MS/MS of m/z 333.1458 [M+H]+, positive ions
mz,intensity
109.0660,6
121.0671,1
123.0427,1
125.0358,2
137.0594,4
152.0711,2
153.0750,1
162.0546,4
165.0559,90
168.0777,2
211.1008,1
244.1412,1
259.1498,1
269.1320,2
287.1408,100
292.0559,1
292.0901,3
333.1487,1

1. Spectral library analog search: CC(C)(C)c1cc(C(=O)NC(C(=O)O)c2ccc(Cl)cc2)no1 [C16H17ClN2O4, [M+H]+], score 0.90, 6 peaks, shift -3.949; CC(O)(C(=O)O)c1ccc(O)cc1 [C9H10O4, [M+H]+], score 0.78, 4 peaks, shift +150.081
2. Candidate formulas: C9H22ClFN6O4 (+3.1 ppm), C17H20N2O5 (+3.9 ppm), C13H26ClFO6 (-5.0 ppm); 58 CHNOPSFCl formulas within 10 ppm
3. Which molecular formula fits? C17H20N2O5
4. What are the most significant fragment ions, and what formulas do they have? 287.1408 C16H19N2O3+; 165.0559 C9H9O3+; 137.0594 C8H9O2+; 109.0660 C7H9O+
5. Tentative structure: N(C(=O)c1cc(C(C)(C)C)on1)C(C(=O)O)c1cccc(OC)c1
6. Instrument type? Bruker timsTOF Pro 2
7. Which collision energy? 20 eV
8. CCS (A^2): 186.1
